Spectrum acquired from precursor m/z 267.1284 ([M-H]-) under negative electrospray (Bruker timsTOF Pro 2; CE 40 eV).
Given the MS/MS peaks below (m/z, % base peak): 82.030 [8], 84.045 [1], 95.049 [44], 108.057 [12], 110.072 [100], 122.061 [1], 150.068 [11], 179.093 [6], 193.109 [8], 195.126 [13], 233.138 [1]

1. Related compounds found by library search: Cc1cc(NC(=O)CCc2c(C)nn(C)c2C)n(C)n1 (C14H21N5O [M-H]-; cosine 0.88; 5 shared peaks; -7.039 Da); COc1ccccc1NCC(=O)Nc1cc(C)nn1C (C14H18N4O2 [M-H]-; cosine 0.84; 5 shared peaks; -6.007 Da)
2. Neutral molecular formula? C12H20N4OS
3. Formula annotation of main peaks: 195.126 C9H15N4O-; 193.109 C9H13N4O-; 179.093 C8H11N4O-; 150.068 C7H8N3O-; 110.072 C5H8N3-; 108.057 C5H6N3-; 95.049 C6H7O-; 82.030 C4H4NO-
4. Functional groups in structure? amide; tertiary amine; thioether; pyrazole
5. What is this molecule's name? N-(1,3-dimethyl-1H-pyrazol-5-yl)-2-(1,4-thiazepan-4-yl)acetamide
6. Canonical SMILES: C1CSCCN(CC(=O)Nc2cc(C)nn2C)C1
